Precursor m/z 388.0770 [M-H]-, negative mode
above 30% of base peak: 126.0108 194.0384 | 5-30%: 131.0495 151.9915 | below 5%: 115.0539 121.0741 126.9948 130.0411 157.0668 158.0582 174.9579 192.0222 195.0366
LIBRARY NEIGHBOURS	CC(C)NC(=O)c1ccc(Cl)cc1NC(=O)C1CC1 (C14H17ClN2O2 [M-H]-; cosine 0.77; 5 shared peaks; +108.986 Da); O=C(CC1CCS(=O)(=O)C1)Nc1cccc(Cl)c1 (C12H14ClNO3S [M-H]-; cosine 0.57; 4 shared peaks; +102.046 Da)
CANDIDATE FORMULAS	C19H9F2N7O (+1.6 ppm), C20H20ClNO3S (-2.5 ppm), C12H20N7O2PS2 (-3.8 ppm), C17H19Cl2F2N3O (-7.8 ppm); 164 CHNOPSFCl formulas within 10 ppm
FORMULA	C20H20ClNO3S
PRECURSOR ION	C20H19ClNO3S-
GROUPS	amide; sulfone; benzene ring; aryl chloride
SMILES	O=C(NCC1CCc2ccccc21)C1(S(=O)(=O)c2ccc(Cl)cc2)CC1
NAME	1-(4-chlorobenzenesulfonyl)-N-[(2,3-dihydro-1H-inden-1-yl)methyl]cyclopropane-1-carboxamide
INSTRUMENT	Bruker timsTOF Pro 2
COLLISION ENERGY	60 eV
CCS	191.2
